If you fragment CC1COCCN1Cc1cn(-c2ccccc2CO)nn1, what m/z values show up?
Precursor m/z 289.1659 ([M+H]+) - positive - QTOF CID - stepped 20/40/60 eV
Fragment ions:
[77.040,15](C6H5+)  [91.055,6](C7H7+)  [103.055,19]  [106.066,10]  [108.082,3]  [114.092,25](C6H12NO+)  [115.055,11]  [117.059,12]  [118.065,7]  [126.092,4]  [128.051,6]  [130.066,100]  [132.082,11]  [136.077,14]  [142.066,12]  [144.082,12]  [160.076,5]  [243.150,35]  [261.161,7]  [289.167,29](C15H21N4O2+)
